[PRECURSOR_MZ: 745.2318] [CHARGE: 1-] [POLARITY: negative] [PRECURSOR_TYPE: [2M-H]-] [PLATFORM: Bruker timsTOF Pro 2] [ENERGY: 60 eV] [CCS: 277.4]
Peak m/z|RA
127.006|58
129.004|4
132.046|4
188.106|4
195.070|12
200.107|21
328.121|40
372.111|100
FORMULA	C19H20ClN3O3
FRAGMENTS	372.111 C19H19ClN3O3-; 200.107 C13H14NO-; 127.006 C5H4ClN2-
SMILES	O=C(O)c1cccc(CNC(=O)C2CCN(c3ccc(Cl)cn3)CC2)c1
